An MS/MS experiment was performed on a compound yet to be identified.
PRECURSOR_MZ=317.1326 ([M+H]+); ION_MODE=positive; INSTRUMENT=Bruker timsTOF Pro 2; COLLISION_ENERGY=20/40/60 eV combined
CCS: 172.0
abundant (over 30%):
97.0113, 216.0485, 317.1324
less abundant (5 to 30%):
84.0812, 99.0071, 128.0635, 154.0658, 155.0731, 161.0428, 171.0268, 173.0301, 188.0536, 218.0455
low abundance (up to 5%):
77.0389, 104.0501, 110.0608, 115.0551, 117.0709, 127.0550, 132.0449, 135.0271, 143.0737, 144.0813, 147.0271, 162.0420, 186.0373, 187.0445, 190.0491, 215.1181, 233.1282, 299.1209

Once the [M+H]+ adduct is accounted for, M = 317.1326 - 1.0073 = 316.1253 Da.
53 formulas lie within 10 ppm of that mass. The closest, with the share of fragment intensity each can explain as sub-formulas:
C8H22FN6O2PS +2.1 ppm, 94%
C17H20N2O2S +2.5 ppm, 96%
C12H21ClN6S +5.2 ppm, 76%
C14H18F2N2O4 +5.9 ppm, 63%
C10H17FN8OS +7.3 ppm, 96%
Candidate C17H20N2O2S preferred (+2.5 ppm, RDBE 9); candidates such as C10H17FN8OS achieve the same coverage only with more heteroatom kinds.
So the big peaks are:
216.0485 C12H10NOS+, loss of C5H11NO
188.0536 C11H10NS+, loss of C6H11NO2
171.0268 C11H7S+, loss of C6H14N2O2
155.0731 C11H9N+, loss of C6H12NO2S
154.0658 C11H8N+, loss of C6H13NO2S
97.0113 C5H5S+, loss of C12H16N2O2
84.0812 C5H10N+, loss of C12H11NO2S; tetrahydropyridinium (piperidine type)
In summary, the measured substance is O=C(c1cccc(NCc2ccsc2)c1)N1CCCC(O)C1, of composition C17H20N2O2S.
